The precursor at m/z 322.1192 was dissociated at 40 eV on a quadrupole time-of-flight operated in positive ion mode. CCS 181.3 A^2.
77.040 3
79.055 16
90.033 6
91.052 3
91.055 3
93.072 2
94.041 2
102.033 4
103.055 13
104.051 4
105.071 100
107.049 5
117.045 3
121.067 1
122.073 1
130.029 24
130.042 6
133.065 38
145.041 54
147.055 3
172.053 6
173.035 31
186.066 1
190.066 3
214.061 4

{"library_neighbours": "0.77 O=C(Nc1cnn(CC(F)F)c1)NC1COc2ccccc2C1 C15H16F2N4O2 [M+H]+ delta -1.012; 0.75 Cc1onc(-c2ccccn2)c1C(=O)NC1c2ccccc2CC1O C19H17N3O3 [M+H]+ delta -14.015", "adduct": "[M+H]+", "neutral_mass": "321.1113", "formula": "C18H15N3O3", "fragments": "173.035 C9H5N2O2+; 145.041 C8H5N2O+; 133.065 C9H9O+; 130.029 C8H4NO+; 105.071 C8H9+", "name": "N-(3,4-dihydro-2H-1-benzopyran-3-yl)-4-oxo-3,4-dihydrophthalazine-1-carboxamide", "smiles": "O=C(NC1COc2ccccc2C1)c1n[nH]c(=O)c2ccccc12"}
